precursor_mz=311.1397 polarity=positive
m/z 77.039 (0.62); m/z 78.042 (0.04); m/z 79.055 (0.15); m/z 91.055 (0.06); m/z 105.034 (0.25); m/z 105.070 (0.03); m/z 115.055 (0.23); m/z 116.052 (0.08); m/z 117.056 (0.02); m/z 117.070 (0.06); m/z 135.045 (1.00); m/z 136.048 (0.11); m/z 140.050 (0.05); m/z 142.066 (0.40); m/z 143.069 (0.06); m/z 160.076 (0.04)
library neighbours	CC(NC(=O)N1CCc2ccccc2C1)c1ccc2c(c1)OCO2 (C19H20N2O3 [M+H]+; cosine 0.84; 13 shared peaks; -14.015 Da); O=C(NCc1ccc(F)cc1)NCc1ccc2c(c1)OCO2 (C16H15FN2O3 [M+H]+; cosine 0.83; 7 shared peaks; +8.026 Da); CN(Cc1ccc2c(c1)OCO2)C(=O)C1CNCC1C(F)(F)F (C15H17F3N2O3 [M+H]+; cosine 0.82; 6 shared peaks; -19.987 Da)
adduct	[M+H]+
formula	C18H18N2O3
fragments	142.066 C10H8N+; 135.045 C8H7O2+; 117.070 C9H9+; 115.055 C9H7+; 105.034 C7H5O+; 91.055 C7H7+; 79.055 C6H7+; 77.039 C6H5+
smiles	c1cccc2c1CCN(C(=O)NCc1ccc3c(c1)OCO3)C2
name	N-[(1,3-dioxaindan-5-yl)methyl]-1,2,3,4-tetrahydroisoquinoline-2-carboxamide
instrument	Bruker timsTOF Pro 2
collision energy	60 eV
ccs	175.4
